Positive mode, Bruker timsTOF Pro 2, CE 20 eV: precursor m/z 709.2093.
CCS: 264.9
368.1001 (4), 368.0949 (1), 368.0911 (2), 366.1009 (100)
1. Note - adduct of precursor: [2M+Na]+
2. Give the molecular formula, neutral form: C16H17N5O2S
3. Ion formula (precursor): C32H34N10NaO4S2+
